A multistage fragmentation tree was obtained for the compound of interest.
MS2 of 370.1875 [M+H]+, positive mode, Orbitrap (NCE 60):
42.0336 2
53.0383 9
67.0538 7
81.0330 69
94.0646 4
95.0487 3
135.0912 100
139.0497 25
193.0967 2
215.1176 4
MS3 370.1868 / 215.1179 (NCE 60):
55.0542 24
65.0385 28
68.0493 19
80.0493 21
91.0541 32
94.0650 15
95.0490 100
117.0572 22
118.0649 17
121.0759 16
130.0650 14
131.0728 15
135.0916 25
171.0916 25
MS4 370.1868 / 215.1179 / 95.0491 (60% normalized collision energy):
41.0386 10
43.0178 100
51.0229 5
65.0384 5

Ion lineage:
C19H24N5O3+, minus C6H9N3O2 gives C13H15N2O+, minus C7H8N2 gives C6H7O+
Q: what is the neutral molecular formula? C19H23N5O3. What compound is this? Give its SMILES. COc1nn(C)cc1C(=O)N(Cc1ccco1)Cc1nn(C)c2c1CCC2.
